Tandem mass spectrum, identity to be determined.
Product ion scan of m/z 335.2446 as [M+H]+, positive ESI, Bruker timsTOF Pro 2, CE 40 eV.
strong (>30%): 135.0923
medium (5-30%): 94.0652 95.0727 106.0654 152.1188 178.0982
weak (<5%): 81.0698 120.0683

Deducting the [M+H]+ adduct from the precursor gives 335.2446 - 1.0073 = 334.2373 Da.
formula_candidates=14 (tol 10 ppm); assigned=C18H30N4O2; error=+1.3 ppm; rdbe=6
Interpreting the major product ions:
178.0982 C9H12N3O+, loss of C9H19NO
152.1188 C8H14N3+, loss of C10H17NO2
135.0923 C8H11N2+, loss of C10H20N2O2
106.0654 C7H8N+, loss of C11H23N3O2
95.0727 C6H9N+, loss of C12H22N3O2
94.0652 C6H8N+, loss of C12H23N3O2
Spectrum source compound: CC(C)OC1CC(NC(=O)NCc2cccc(N(C)C)n2)C1(C)C, C18H30N4O2.
